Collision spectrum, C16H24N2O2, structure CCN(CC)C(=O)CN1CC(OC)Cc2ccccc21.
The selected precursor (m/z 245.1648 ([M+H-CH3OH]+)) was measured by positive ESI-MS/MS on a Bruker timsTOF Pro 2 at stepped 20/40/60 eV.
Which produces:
strong (>30%): 144.0814
medium (5-30%): 91.0550 115.0548 116.0623 117.0707 130.0657 143.0732 245.1650
weak (<5%): 72.0814 77.0390 103.0541 146.0972
Collision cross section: 155.2
